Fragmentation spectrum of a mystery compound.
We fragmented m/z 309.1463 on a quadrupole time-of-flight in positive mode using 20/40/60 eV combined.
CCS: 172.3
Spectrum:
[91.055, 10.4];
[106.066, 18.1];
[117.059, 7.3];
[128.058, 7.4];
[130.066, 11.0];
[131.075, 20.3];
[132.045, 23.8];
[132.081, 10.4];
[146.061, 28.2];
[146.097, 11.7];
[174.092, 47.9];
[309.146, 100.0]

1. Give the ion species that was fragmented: [M+H]+
2. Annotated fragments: 174.092 C11H12NO+; 146.097 C10H12N+; 146.061 C9H8NO+; 132.045 C8H6NO+; 131.075 C9H9N+; 130.066 C9H8N+; 106.066 C7H8N+; 91.055 C7H7+
3. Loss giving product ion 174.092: C5H5N5
4. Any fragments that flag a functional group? 91.055 = benzyl/tropylium
5. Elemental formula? C16H16N6O
6. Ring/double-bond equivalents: 12
7. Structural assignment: O=C(Nc1cccc(CNc2ncnc3[nH]ncc23)c1)C1CC1
